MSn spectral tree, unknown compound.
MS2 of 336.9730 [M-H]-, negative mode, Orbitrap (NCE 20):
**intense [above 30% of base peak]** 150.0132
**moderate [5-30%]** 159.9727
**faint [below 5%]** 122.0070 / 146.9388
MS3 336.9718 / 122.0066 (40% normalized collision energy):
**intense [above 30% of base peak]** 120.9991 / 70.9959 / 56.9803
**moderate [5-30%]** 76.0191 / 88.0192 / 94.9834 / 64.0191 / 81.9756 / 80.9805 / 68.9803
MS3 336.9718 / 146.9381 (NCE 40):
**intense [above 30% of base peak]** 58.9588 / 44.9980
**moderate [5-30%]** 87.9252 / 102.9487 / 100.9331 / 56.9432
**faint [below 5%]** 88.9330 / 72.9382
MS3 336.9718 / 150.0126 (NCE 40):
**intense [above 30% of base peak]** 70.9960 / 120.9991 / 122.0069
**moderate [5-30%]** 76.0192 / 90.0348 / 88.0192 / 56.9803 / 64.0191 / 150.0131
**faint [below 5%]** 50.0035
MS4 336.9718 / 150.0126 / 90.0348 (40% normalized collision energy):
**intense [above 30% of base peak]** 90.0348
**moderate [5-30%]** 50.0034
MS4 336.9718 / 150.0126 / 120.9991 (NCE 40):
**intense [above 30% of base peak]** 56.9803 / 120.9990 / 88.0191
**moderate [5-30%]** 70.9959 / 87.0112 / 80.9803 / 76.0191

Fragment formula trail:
C13H7Cl2N4OS-, minus C7H3Cl2NO gives C6H4N3S-, minus N2S gives C6H4N-
C13H7Cl2N4OS-, minus C7H3Cl2NO gives C6H4N3S-, minus HN2 gives C6H3NS-
Elemental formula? C13H8Cl2N4OS
Compound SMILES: c1cc(NC(=O)Nc2ccc(Cl)c(Cl)c2)cc2snnc12
Any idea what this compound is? BTdCPU
